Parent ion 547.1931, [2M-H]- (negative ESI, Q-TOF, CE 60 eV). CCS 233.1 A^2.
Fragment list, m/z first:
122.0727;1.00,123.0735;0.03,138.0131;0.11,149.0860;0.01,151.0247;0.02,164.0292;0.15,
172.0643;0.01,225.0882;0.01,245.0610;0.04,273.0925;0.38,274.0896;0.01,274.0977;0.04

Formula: C12H14N6S
Fragments: 273.0925 C12H13N6S-, 164.0292 C7H6N3S-, 122.0727 C6H8N3-
Groups: nitrile, pyrrolidine
Smiles: n1[nH]c(C)nc1C1CCN(c2snc(C)c2C#N)C1
